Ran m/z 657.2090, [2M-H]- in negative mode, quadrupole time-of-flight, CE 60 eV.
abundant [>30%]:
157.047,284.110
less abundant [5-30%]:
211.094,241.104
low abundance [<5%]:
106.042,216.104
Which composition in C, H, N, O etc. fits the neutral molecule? C15H17F2NO5
Any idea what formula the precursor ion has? C30H33F4N2O10-
Fragment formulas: 284.110 C14H16F2NO3-, 211.094 C12H13F2O-, 157.047 C8H7F2O-
What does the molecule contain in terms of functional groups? carboxylic acid; amide; benzene ring
Which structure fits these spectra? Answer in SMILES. O=C(O)CC(=O)NC1(c2ccc(OC(F)F)cc2)CCOCC1
